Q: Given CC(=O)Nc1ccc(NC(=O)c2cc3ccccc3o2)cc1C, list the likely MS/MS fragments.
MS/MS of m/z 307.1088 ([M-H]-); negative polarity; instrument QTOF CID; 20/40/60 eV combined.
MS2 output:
strong (>30%): 117.034 [C8H5O-] 147.056 [C8H7N2O-] 189.067 [C10H9N2O2-] 307.108 [C18H15N2O3-]
weak (<5%): 171.054
